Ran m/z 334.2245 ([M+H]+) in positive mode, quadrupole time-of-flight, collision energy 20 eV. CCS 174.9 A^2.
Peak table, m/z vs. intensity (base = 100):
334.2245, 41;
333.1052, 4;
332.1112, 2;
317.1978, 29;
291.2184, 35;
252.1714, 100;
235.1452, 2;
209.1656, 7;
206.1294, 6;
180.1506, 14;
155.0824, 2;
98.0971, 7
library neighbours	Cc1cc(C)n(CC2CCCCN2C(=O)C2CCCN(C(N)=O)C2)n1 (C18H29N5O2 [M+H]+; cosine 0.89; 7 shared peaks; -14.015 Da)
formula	C17H27N5O2
smiles	Cc1cnn(CC2CCCCN2C(=O)C2CCCN(C(N)=O)C2)c1
